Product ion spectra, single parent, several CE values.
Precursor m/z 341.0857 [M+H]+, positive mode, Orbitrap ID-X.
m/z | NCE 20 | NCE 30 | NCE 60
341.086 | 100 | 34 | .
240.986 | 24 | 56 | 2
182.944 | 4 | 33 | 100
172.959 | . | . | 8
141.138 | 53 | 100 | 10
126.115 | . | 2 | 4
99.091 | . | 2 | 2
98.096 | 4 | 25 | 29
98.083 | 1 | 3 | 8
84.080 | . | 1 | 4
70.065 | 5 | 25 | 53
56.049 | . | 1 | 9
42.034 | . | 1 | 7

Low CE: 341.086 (C15H22BrN2O2+) most intense. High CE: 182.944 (C7H4BrO+) most intense.
1. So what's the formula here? C15H21BrN2O2
2. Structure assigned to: 1-(4-methylpiperazin-1-yl)propan-2-yl 3-bromobenzoate
3. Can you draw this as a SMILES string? O=C(OC(C)CN1CCN(C)CC1)c1cccc(Br)c1
